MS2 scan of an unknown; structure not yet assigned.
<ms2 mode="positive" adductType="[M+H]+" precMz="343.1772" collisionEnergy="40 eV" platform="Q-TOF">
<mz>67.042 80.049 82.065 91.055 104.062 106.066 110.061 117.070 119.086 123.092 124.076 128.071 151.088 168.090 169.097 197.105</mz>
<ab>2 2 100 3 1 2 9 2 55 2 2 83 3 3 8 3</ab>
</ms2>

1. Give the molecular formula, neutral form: C18H22N4O3
2. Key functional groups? carboxylic acid, amide, benzene ring
3. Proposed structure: c1cn(C2CC(C(=O)O)CC2NC(=O)Cc2cccc(CC)c2)nn1
4. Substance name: (3R,4S)-3-[2-(3-ethylphenyl)acetamido]-4-(1H-1,2,3-triazol-1-yl)cyclopentane-1-carboxylic acid
